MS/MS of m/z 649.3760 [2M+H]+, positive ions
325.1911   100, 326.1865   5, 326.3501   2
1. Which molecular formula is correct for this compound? C20H24N2O2
2. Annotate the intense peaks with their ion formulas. 325.1911 C20H25N2O2+
3. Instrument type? Bruker timsTOF Pro 2
4. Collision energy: 20 eV
5. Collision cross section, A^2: 272.0
